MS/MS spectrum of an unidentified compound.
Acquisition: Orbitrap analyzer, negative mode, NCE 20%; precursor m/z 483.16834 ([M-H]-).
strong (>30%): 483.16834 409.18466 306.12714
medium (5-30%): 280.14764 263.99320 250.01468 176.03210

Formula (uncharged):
C22H27F3N4O3S
Identify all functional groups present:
amide; tertiary amine; thioether; benzene ring; pyrimidine; trifluoromethyl
Structure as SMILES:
CN(C)CCCn1c2c(c(SCC(=O)Nc3ccc(OC(F)(F)F)cc3)nc1=O)CCCC2
